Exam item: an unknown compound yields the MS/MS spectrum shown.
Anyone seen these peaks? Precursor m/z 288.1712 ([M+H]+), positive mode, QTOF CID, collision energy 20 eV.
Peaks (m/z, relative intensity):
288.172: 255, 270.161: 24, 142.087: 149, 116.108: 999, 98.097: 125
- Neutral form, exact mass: 287.1634
- What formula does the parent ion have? C16H22N3O2+
- MS2 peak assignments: 142.087 C7H12NO2+, 116.108 C6H14NO+, 98.097 C6H12N+
- Formula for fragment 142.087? C7H12NO2+
- Proposed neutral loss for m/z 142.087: C9H10N2
- What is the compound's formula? C16H21N3O2
- What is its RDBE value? 8
- Which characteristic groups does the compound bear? alcohol, nitrile, urea, benzene ring, piperidine
- Tentative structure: N#Cc1cccc(CCNC(=O)N2CCC(CO)CC2)c1
- Exam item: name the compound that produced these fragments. N-[2-(3-cyanophenyl)ethyl]-4-(hydroxymethyl)piperidine-1-carboxamide
